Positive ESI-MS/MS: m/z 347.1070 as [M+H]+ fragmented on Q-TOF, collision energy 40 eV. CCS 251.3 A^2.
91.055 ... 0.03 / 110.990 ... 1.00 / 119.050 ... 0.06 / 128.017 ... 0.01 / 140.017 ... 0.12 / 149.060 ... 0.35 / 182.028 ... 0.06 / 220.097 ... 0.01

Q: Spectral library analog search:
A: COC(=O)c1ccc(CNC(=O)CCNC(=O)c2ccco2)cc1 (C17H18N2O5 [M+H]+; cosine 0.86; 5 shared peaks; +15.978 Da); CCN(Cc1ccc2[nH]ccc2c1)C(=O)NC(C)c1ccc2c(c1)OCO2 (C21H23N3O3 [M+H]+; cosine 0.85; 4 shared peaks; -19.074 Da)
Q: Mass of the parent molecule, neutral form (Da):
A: 346.0987
Q: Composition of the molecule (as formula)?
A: C17H18N2O4S
Q: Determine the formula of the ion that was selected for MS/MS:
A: C17H19N2O4S+
Q: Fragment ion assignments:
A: 182.028 C8H8NO2S+; 149.060 C9H9O2+; 140.017 C6H6NOS+; 119.050 C8H7O+; 110.990 C5H3OS+
Q: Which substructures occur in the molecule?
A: amide; benzene ring; thiophene
Q: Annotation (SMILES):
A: O=C(CCNC(=O)c1ccsc1)NCCc1ccc2c(c1)OCO2
